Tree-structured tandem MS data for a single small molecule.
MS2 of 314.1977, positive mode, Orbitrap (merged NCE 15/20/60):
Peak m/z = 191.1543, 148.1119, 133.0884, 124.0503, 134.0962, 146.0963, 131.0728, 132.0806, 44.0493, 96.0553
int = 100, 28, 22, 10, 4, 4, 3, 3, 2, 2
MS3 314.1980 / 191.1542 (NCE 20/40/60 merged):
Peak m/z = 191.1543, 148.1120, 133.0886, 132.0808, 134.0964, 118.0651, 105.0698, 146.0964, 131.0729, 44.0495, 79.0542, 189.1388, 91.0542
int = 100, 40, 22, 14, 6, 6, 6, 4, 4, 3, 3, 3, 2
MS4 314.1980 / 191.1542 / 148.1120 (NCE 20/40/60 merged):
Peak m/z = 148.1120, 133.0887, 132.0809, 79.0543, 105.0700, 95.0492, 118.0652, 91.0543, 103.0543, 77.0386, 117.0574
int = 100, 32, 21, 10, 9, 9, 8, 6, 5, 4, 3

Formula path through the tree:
C17H24N5O+, minus C5H5N3O gives C12H19N2+, minus C2H5N gives C10H14N+
- So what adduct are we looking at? [M+H]+
- Best-fit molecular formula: C17H23N5O
- Putative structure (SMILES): c1(N2CCN(C(=O)Nc3cnn(C)c3)CC2)cccc(C)c1C
